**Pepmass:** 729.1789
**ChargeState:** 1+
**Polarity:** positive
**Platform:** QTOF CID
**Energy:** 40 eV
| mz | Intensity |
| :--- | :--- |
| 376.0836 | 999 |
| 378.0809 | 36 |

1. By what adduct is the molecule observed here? [2M+Na]+
2. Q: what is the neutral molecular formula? C16H17ClFN3O3
